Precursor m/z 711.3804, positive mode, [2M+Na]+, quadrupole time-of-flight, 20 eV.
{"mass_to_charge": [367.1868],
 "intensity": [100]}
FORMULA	C17H24N6O2
